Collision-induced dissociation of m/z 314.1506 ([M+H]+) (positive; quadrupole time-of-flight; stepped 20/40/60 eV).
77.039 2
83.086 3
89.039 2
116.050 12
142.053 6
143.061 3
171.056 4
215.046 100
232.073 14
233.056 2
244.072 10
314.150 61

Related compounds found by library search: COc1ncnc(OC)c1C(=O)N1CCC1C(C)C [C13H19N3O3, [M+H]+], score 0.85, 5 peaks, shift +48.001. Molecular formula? C17H19N3O3. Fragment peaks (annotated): 244.072 C12H10N3O3+, 232.073 C11H10N3O3+, 215.046 C11H7N2O3+. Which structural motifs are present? carboxylic acid; amide; benzene ring; pyrrolidine; pyrazole. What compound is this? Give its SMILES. CC1(C)CCCN1C(=O)c1cc(C(=O)O)n(-c2ccccc2)n1.
